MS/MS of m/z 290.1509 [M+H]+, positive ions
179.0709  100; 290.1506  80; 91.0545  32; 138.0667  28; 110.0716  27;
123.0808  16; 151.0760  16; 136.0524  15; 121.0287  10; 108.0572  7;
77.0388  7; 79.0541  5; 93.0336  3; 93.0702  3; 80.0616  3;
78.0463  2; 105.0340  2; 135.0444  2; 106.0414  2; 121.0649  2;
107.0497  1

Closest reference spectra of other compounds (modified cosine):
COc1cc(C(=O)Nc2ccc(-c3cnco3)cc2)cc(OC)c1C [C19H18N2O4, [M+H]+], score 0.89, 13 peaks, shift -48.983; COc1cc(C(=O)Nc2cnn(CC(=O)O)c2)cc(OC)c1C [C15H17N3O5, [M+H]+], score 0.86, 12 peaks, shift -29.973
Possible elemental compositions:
C12H20FN3O4 (-0.6 ppm), C8H19N9OS (+1.0 ppm), C15H19N3O3 (+3.4 ppm), C12H23ClF3NO (+5.5 ppm), C10H17F2N7O (-9.1 ppm); 21 CHNOPSFCl formulas within 10 ppm
Molecular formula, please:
C15H19N3O3
Major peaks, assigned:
179.0709 C10H11O3+; 138.0667 C6H8N3O+; 91.0545 C7H7+
Identify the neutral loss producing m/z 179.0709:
C5H9N3
What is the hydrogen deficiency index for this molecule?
8
Structure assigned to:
3,5-dimethoxy-N,4-dimethyl-N-(1-methyl-1H-pyrazol-4-yl)benzamide
Inferred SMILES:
COc1cc(C(=O)N(C)c2cnn(C)c2)cc(OC)c1C
Which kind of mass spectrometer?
Bruker timsTOF Pro 2
Collision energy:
20/40/60 eV combined
CCS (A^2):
166.9
